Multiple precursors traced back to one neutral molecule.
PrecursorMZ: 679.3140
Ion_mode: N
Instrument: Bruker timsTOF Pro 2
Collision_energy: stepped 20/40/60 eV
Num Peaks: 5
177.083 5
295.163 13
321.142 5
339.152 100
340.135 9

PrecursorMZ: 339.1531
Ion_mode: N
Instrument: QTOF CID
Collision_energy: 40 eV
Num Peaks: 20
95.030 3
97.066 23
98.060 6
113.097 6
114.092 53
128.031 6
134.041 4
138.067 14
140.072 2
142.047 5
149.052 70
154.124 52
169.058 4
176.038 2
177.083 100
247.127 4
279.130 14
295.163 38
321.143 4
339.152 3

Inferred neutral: 340.1606 from 679.3140 as [2M-H]-; 340.1604 from 339.1531 as [M-H]-
{"formula": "C17H22F2N2O3", "fragments": "from the [M-H]- precursor, 295.163 C16H21F2N2O-; 177.083 C10H10FN2-; 154.124 C9H16NO-; 149.052 C8H6FN2-; 114.092 C6H12NO-", "smiles": "CC(C)(CC(=O)O)CC(=O)NC1CCN(c2ccc(F)cc2F)C1"}
